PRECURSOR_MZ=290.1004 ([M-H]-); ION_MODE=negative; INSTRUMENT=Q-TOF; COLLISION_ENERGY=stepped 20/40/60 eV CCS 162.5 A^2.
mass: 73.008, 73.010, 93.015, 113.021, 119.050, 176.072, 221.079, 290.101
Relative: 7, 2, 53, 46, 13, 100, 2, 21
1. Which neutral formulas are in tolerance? C16H15F2NO2 (+2.0 ppm), C8H19F2N3O4S (+4.3 ppm), C10H17F4NO4 (-5.8 ppm); 31 CHNOPSFCl formulas within 10 ppm
2. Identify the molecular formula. C16H15F2NO2
3. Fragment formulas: 176.072 C10H10NO2-, 119.050 C8H7O-, 113.021 C6H3F2-, 93.015 C6H2F-, 73.008 C6H-
4. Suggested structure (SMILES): O=C(NCCCc1ccc(O)cc1)c1ccc(F)cc1F
5. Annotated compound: 2,4-difluoro-N-[3-(4-hydroxyphenyl)propyl]benzamide
